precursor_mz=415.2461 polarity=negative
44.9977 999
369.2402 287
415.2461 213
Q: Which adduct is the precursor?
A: [M+HCOO]-
Q: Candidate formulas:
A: C20H30N6O (-0.6 ppm), C25H32F2 (+1.9 ppm), C19H34F4O2 (-4.3 ppm); 13 CHNOPSFCl formulas within 5 ppm
Q: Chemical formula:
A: C20H30N6O
Q: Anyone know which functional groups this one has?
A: tertiary amine; urea; pyridine; imidazole
Q: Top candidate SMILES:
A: CN(C)C(CNC(=O)NCc1ccc(-n2ccnc2)nc1)C1CCCCC1
Q: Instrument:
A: Orbitrap ID-X
Q: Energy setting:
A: NCE 15%
